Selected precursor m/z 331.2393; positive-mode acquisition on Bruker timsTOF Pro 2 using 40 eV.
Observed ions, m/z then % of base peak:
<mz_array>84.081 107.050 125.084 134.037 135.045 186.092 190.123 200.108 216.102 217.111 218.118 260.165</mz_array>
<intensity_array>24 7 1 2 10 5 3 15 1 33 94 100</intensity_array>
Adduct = [M+H]+
Formula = C20H30N2O2
Smiles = CC(C)Oc1ccccc1CC(=O)N1CCCC1CN1CCCC1
